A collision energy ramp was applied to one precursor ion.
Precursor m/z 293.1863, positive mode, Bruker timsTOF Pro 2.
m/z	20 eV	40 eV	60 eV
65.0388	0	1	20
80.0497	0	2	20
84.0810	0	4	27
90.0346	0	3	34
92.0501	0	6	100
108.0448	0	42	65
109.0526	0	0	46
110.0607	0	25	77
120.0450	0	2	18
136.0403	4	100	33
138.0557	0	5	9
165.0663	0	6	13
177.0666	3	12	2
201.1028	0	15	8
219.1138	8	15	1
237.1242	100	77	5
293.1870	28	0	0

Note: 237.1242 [C12H17N2O3+] is the top peak at low CE, replaced by 92.0501 [C6H6N+] once the energy is high.
So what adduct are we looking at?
[M+H]+
Assigned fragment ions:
237.1242 C12H17N2O3+, 219.1138 C12H15N2O2+, 201.1028 C12H13N2O+, 177.0666 C9H9N2O2+, 165.0663 C8H9N2O2+, 136.0403 C7H6NO2+, 120.0450 C7H6NO+, 110.0607 C6H8NO+
Which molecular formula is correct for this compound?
C16H24N2O3
Deduced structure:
Cc1cc(C(=O)N2CCC(OC(C)(C)C)CC2)cc(O)n1
State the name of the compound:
4-[4-(tert-butoxy)piperidine-1-carbonyl]-6-methylpyridin-2-ol
